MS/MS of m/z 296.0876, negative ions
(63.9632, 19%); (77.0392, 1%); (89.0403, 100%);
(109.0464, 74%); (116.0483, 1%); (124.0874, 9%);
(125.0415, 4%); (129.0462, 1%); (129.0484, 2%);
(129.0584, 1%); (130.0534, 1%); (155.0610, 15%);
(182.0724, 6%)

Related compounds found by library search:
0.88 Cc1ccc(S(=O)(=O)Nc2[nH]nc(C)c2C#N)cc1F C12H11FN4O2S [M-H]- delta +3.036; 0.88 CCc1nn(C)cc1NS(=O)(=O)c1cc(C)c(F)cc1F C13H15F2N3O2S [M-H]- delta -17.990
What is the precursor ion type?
[M-H]-
Identify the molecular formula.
C13H16FN3O2S
Structure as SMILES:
Cc1ccc(F)c(S(=O)(=O)Nc2c(C)c(C)nn2C)c1
Instrument:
Bruker timsTOF Pro 2
CE:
60 eV
Collision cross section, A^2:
163.9
